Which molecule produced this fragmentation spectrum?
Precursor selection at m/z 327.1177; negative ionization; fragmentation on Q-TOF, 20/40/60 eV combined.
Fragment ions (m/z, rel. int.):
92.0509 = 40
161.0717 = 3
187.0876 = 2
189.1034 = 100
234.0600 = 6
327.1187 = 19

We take [M-H]-, so the intact neutral weighs 327.1177 + 1.0073 = 328.1250 Da.
Of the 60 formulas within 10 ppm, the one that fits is C18H20N2O2S (+1.3 ppm, RDBE 10).
Identify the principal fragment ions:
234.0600 C12H12NO2S-, loss of C6H7N
189.1034 C11H13N2O-, loss of C7H6OS
92.0509 C6H6N-, loss of C12H13NO2S
The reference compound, c1ccc(NC(=O)C2CCCN2C(=O)CCc2cccs2)cc1, has the formula C18H20N2O2S.
